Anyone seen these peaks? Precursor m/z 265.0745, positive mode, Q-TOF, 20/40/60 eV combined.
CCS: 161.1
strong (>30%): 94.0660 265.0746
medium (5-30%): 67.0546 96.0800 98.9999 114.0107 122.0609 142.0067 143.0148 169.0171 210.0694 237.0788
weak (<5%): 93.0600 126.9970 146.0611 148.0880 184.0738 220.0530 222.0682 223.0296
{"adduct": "[M+H]+", "formula": "C13H13ClN2O2", "smiles": "N#CC1(C(=O)Nc2ccc(Cl)cc2O)CCCC1", "name": "N-(4-chloro-2-hydroxyphenyl)-1-cyanocyclopentane-1-carboxamide"}
